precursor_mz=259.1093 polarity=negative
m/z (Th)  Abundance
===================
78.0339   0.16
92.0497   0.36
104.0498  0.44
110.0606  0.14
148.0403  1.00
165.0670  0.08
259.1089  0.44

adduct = [M-H]-
candidate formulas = C9H19F3N2OS (-1.7 ppm), C14H16N2O3 (+1.9 ppm), C14H16F4 (-8.6 ppm); 18 CHNOPSFCl formulas within 10 ppm
formula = C14H16N2O3
smiles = O=C(NC(Cc1ccncc1)C(=O)O)C1CC=CC1
name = 2-[(cyclopent-3-en-1-yl)formamido]-3-(pyridin-4-yl)propanoic acid
instrument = Bruker timsTOF Pro 2
collision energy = 20/40/60 eV combined
ccs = 161.7
